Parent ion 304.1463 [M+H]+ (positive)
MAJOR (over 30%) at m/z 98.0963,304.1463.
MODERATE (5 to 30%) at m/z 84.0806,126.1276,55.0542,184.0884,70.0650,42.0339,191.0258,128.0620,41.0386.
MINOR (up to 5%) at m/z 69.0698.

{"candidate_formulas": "C18H22ClNO (+0.1 ppm), C10H24Cl2FN5 (-0.8 ppm), C8H22FN5O4S (+4.5 ppm); 14 CHNOPSFCl formulas within 5 ppm", "formula": "C18H22ClNO", "smiles": "Clc1ccc(OCCCN2CCCCC2)c2ccccc12", "instrument": "Orbitrap ID-X, MSn scans merged into one pseudo-MS2", "collision_energy": "NCE 20/40/45/60 merged"}
